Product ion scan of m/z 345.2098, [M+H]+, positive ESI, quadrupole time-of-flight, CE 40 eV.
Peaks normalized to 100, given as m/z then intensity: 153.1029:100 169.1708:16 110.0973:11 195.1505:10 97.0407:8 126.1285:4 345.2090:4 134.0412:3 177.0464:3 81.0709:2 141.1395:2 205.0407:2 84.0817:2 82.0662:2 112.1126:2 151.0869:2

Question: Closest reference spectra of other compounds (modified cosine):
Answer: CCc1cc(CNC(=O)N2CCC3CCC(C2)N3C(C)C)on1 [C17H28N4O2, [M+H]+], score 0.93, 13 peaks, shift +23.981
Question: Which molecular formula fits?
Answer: C19H25FN4O
Question: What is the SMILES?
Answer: CC(C)N1C2CCC1CN(C(=O)NCc1cc(C#N)ccc1F)CC2
